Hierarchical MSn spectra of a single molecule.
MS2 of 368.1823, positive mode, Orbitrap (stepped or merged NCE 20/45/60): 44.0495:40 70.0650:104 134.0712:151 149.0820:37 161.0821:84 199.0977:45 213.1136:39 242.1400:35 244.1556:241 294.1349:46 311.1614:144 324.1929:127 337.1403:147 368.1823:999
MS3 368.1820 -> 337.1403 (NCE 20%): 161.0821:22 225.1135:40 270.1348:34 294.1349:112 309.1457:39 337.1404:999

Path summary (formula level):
C18H22N7O2+ -(CH5N)-> C17H17N6O2+
Question: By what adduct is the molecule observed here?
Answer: [M+H]+
Question: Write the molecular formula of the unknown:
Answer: C18H21N7O2
Question: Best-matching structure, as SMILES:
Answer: Cc1cc2c(N3CC4CN(c5cc(=O)n(C)c(=O)[nH]5)CC4C3)nccn2n1
